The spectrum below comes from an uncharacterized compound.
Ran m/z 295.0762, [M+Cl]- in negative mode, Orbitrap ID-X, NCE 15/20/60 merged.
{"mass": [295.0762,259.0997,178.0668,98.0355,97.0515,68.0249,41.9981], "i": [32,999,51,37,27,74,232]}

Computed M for [M+Cl]-: 295.0762 - 34.9694 = 260.1068
Within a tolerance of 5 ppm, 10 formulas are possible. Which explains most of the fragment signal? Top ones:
C13H13FN4O -2.1 ppm, 100%
C16H12N4 +2.3 ppm, 81%
C8H13F5N4 +2.9 ppm, 77%
C10H19F3O2S +3.9 ppm, 73%
Result: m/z 41.9981 explained (CNO-, C13H13FN4O); not explained (C16H12N4).
The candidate C13H13FN4O wins on explained fragment intensity; error -2.1 ppm, RDBE 9.
Candidate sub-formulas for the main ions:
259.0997 C13H12FN4O-, loss of hydrogen chloride (ClH)
178.0668 C10H9FNO-, loss of C3H4ClN3
68.0249 C2H2N3-, loss of C11H11ClFNO
41.9981 CNO-, loss of C12H13ClFN3; cyanate
Each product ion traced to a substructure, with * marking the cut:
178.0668 *NC(=O)C1CC1c1ccc(F)cc1
68.0249 *c1ncn[nH]1
What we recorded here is (1R,2R)-2-(4-fluorophenyl)-N-[(4H-1,2,4-triazol-3-yl)methyl]cyclopropane-1-carboxamide, with formula C13H13FN4O and SMILES O=C(NCc1ncn[nH]1)C1CC1c1ccc(F)cc1.
